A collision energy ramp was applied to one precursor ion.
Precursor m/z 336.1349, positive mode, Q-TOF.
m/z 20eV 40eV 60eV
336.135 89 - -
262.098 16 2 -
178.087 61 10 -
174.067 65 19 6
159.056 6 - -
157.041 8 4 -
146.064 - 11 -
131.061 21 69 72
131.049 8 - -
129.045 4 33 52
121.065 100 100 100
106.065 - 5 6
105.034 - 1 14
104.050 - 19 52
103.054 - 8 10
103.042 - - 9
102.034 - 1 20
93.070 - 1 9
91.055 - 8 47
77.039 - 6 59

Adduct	[M+H]+
Formula	C19H17N3O3
Smiles	COC(=O)CC(NC(=O)c1cnc2ccccc2n1)c1ccccc1
